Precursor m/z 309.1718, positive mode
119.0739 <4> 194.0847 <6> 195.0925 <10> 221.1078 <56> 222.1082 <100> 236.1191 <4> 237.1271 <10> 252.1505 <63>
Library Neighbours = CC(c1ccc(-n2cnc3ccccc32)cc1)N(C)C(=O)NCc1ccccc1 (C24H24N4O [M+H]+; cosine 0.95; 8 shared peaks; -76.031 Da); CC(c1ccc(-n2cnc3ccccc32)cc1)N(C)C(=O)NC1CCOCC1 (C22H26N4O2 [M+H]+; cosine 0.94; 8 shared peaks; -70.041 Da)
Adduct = [M+H]+
Formula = C18H20N4O
Precursor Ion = C18H21N4O+
Fragments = 252.1505 C16H18N3+; 236.1191 C15H14N3+; 221.1078 C15H13N2+; 195.0925 C13H11N2+; 194.0847 C13H10N2+
Smiles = CNC(=O)N(C)C(C)c1ccc(-n2cnc3ccccc32)cc1
Name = 1-{1-[4-(1H-1,3-benzodiazol-1-yl)phenyl]ethyl}-1,3-dimethylurea
Instrument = Bruker timsTOF Pro 2
Collision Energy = 40 eV
Ccs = 182.3
